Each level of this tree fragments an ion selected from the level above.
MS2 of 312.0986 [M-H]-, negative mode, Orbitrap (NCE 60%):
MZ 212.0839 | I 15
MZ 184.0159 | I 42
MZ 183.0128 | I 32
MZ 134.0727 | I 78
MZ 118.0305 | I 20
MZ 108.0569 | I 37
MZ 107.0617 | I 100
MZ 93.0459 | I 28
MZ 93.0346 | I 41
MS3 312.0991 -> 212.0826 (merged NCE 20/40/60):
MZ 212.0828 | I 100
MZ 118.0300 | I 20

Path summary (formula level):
C16H14N3O4- -(C4H4O3)-> C12H10N3O-
{"formula": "C16H15N3O4", "smiles": "Cc1cc(C(=O)N2CCOc3ccccc3C2C(=O)O)ncn1", "name": "4-(6-methylpyrimidine-4-carbonyl)-2,3,4,5-tetrahydro-1,4-benzoxazepine-5-carboxylic acid"}
